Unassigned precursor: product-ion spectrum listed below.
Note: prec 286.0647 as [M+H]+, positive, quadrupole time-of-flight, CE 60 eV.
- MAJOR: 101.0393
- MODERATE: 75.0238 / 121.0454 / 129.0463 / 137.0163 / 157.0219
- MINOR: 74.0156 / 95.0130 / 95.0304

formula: C13H13ClFNO3
smiles: O=C(O)C1(C(=O)NCCc2c(F)cccc2Cl)CC1
name: 1-{[2-(2-chloro-6-fluorophenyl)ethyl]carbamoyl}cyclopropane-1-carboxylic acid
